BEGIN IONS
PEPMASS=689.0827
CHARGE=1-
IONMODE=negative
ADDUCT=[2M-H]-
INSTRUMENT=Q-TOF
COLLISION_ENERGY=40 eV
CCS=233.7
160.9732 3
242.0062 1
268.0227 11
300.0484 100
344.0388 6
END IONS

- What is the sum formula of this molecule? C12H15N3O5S2
- Fragmentation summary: 300.0484 C11H14N3O3S2-
- Groups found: carboxylic acid, methoxy, sulfonamide, thiophene, pyrazole
- Top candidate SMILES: COCCn1cc(NS(=O)(=O)c2cc(C(=O)O)sc2C)cn1
- What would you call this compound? 4-{[1-(2-methoxyethyl)-1H-pyrazol-4-yl]sulfamoyl}-5-methylthiophene-2-carboxylic acid
